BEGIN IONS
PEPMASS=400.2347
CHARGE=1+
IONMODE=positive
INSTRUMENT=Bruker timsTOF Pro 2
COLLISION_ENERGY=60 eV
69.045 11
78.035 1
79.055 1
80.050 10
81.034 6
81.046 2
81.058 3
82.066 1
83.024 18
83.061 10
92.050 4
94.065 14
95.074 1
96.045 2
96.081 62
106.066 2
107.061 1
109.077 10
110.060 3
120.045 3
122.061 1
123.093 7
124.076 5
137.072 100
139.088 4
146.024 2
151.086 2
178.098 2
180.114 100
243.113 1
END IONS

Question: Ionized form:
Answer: [M+H]+
Question: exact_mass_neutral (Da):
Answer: 399.2270
Question: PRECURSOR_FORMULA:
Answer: C21H30N5O3+
Question: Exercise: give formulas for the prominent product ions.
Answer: 180.114 C9H14N3O+, 137.072 C7H9N2O+, 96.081 C6H10N+, 94.065 C6H8N+, 83.024 C3H3N2O+
Question: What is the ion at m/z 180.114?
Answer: C9H14N3O+
Question: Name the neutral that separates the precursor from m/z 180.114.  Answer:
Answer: C12H16N2O2
Question: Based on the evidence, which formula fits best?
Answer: C21H29N5O3
Question: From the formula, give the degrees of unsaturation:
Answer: 10
Question: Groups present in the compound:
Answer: amide; tertiary amine; benzene ring; piperidine
Question: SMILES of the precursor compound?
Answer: CCN(CC)C(=O)c1cccc(NC(=O)CN2CCC(c3nc(C)no3)CC2)c1
